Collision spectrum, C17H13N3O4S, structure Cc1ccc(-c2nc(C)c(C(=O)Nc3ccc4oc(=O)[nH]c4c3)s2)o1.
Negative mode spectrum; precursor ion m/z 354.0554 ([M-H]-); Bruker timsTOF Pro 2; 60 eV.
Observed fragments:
[
(175.0152 : 999)
(70.9961 : 437)
(148.0285 : 411)
(91.0299 : 214)
(147.0188 : 75)
(134.0248 : 49)
(147.0250 : 37)
(176.0271 : 22)
]
